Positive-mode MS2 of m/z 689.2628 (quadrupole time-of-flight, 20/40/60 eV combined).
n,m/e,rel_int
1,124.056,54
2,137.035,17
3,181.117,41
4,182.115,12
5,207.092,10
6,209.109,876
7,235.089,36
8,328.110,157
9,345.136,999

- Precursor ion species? [2M+H]+
- neutral_monoisotopic_mass: 344.1285
- Best-fit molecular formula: C17H17FN4O3
- Give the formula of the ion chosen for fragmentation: C34H35F2N8O6+
- Give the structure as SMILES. NC(=O)c1c[nH]c(C(=O)N(C)C2CCN(c3ccccc3F)C2=O)c1
